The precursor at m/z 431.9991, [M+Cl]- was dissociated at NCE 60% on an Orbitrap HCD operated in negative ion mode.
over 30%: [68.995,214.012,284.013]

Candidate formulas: C16H10ClF6NO2 (-1.8 ppm), C24H9ClFNO2 (-2.2 ppm), C11H22Cl2NO6PS (+3.6 ppm), C10H8F4N7O4P (-3.7 ppm); 108 CHNOPSFCl formulas within 5 ppm
So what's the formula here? C16H10ClF6NO2
Precursor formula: C16H10Cl2F6NO2-
Which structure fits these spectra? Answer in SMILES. O=C(Nc1ccc(C(O)(C(F)(F)F)C(F)(F)F)cc1)c1ccccc1Cl
